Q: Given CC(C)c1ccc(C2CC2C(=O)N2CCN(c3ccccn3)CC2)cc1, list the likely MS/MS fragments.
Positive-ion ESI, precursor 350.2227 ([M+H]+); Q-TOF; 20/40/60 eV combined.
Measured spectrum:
145.0653=1000
350.2228=667
127.0546=636
164.1188=538
117.0702=318
121.0764=272
115.0544=113
91.0541=47
162.1027=24
155.0611=21
